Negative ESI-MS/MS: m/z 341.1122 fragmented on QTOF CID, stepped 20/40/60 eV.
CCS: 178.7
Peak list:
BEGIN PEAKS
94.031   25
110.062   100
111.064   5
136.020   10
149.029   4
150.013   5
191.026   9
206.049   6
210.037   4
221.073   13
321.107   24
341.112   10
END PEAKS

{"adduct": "[M-H]-", "formula": "C16H17F3N2O3", "fragments": "321.107 C16H15F2N2O3-, 221.073 C11H10FN2O2-, 210.037 C10H6F2NO2-, 110.062 C6H8NO-", "smiles": "COc1ccc(C(NC(=O)N(C)Cc2ccco2)C(F)F)cc1F", "name": "1-[2,2-difluoro-1-(3-fluoro-4-methoxyphenyl)ethyl]-3-[(furan-2-yl)methyl]-3-methylurea"}
